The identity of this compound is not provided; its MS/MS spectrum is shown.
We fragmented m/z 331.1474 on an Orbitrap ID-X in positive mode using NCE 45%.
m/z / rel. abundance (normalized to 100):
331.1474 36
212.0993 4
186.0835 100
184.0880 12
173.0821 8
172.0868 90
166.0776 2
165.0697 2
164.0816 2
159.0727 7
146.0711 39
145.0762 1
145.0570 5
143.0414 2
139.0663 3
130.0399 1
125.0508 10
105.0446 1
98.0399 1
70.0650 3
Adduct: [M+H]+
Formula: C16H16F2N6
Smiles: Cc1nc(C(F)F)cc(N2CCN(c3ncccc3C#N)CC2)n1
Name: 2-{4-[6-(difluoromethyl)-2-methylpyrimidin-4-yl]piperazin-1-yl}pyridine-3-carbonitrile
